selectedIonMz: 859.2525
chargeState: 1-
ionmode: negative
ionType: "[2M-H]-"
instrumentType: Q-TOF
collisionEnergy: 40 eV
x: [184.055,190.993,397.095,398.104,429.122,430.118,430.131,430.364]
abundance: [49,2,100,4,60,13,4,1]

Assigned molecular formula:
C18H21F3N4O3S
Annotation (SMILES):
FC(F)(F)c1cccc(C(COC)NC(=O)Nc2nnc(C3CCOCC3)s2)c1
